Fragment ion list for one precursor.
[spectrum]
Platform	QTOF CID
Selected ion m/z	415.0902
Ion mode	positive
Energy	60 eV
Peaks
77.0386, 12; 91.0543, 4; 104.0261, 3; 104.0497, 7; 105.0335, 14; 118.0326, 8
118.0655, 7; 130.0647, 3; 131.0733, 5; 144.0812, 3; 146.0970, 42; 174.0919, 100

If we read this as [M+H]+, the neutral should be 415.0902 - 1.0073 = 414.0829 Da.
formula_candidates=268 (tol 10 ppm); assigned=C19H18N4O3S2; error=+2.2 ppm; rdbe=13
Observed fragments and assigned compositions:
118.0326 C4H8NOS+, loss of C15H11N3O2S
105.0335 C7H5O+, loss of C12H14N4O2S2; benzoyl
104.0497 C7H6N+, loss of C12H13N3O3S2
77.0386 C6H5+, loss of C13H14N4O3S2; phenyl
Pieces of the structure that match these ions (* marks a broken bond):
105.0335 *C(=O)c1ccc(*)cc1
77.0386 *c1ccc(*)cc1
Everything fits O=C(Nc1nc(-c2ccccn2)cs1)c1ccc(S(=O)(=O)N2CCCC2)cc1, a C19H18N4O3S2 molecule.
